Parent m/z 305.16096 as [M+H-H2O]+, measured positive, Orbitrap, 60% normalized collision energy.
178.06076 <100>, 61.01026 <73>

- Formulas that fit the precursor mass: C15H22N4O4 (+0.4 ppm), C13H24F2N4OS (+1.1 ppm), C8H19F5N8 (-3.2 ppm); 15 CHNOPSFCl formulas within 5 ppm
- Write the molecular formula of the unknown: C15H22N4O4
- Fragmentation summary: 178.06076 C8H8N3O2+
- Please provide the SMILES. Cc1[nH]c2cc(=O)[nH]n2c(=O)c1CCC(=O)NC(CO)C(C)C
